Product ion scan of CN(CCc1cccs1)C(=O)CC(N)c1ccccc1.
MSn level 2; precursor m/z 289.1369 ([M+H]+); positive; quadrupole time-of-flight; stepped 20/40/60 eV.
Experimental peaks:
strong (>30%): 168.0483 111.0266
medium (5-30%): 272.1109 140.0533 106.0656 77.0386
weak (<5%): 131.0492 125.0057 79.0536 67.0543
CCS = 165.1
